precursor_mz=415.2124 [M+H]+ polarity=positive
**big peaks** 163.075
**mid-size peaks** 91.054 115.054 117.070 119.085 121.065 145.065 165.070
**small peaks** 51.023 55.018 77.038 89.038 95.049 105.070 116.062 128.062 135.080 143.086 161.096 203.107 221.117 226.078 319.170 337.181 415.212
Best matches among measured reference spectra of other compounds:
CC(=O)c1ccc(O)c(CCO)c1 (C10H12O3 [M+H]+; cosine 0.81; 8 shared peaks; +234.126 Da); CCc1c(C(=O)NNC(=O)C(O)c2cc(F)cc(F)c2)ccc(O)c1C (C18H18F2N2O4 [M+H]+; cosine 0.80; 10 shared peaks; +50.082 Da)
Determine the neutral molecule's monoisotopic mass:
414.2042
From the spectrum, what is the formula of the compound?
C24H30O6
Which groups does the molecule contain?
ester, lactone, ketone, methoxy, epoxide, steroid-type tetracycle
Identify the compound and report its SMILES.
O=C1C=C2CC(C(=O)OC)C3C4CCC5(CCC(=O)O5)C4(C)CC4OC43C2(C)CC1
Identity:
Eplerenone
Instrument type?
Orbitrap ID-X, MSn scans merged into one pseudo-MS2
Collision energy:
stepped or merged NCE 20/30/40/60
